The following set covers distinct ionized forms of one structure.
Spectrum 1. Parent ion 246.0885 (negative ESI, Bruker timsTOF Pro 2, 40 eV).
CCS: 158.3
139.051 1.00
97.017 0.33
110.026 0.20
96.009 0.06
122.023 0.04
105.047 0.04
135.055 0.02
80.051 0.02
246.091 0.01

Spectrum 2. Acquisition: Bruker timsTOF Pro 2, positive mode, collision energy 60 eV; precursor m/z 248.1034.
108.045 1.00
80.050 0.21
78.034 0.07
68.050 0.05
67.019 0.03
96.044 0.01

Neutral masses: 247.0958 from 246.0885 as [M-H]-; 247.0961 from 248.1034 as [M+H]+.
Write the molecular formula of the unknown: C12H13N3O3. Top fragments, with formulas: from the [M+H]+ precursor, 108.045 C6H6NO+; 80.050 C5H6N+; 78.034 C5H4N+; 68.050 C4H6N+. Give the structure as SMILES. Cc1[nH]ccc1C(=O)N1CC2C(=O)NC(=O)C2C1.
